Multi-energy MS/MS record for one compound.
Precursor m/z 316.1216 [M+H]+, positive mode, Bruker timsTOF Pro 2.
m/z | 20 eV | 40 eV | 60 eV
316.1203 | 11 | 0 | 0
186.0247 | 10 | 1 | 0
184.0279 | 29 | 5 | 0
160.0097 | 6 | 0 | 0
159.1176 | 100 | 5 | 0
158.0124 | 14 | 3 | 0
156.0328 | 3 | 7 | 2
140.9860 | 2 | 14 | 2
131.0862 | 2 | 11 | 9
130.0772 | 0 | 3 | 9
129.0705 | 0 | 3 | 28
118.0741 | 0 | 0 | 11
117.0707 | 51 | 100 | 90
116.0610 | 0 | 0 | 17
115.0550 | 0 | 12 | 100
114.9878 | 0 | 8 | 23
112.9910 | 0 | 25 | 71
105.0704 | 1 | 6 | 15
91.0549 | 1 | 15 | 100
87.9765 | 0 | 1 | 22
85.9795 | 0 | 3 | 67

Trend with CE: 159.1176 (C12H15+) dominant early, 91.0549 (C7H7+) dominant late.
Fragments	184.0279 C7H7ClN3O+, 159.1176 C12H15+, 158.0124 C5H5ClN3O+, 140.9860 C5H2ClN2O+, 131.0862 C10H11+, 129.0705 C10H9+, 117.0707 C9H9+, 115.0550 C9H7+
Formula	C17H18ClN3O
Smiles	CC1CC(c2ccccc2)C(C)N1C(=O)c1ncncc1Cl
